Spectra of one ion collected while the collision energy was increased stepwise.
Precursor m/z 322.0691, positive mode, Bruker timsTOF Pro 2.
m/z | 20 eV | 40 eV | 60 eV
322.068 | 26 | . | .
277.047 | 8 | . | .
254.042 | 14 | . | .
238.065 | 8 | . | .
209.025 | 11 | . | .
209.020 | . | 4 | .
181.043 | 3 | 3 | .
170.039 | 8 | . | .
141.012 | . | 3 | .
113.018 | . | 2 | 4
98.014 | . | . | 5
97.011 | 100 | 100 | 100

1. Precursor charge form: [M+H]+
2. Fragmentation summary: 254.042 C10H12N3OS2+; 209.025 C8H7N3O2S+; 97.011 C5H5S+
3. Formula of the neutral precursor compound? C14H15N3O2S2
4. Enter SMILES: C1CC1C(=O)Nc1nc(CC(=O)NCc2cccs2)cs1
